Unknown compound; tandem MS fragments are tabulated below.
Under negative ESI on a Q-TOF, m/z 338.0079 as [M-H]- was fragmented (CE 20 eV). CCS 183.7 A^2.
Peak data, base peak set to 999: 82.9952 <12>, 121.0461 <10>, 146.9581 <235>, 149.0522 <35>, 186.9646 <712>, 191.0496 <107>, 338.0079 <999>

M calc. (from [M-H]-): 338.0079 + 1.0073 = 339.0152 Da
Mass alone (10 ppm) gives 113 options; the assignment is C13H10FN3O3S2, error +1.2 ppm, RDBE 10.
The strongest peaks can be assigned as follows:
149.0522 C8H6FN2-, loss of C5H3NO3S2
146.9581 C4H3O2S2-, loss of C9H6FN3O
Likely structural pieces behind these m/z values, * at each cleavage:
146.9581 *S(=O)(=O)c1ccsc1
Thus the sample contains N-[5-(5-fluoro-2-methylphenyl)-1,3,4-oxadiazol-2-yl]thiophene-3-sulfonamide (C13H10FN3O3S2), drawn as Cc1ccc(F)cc1-c1nnc(NS(=O)(=O)c2ccsc2)o1.
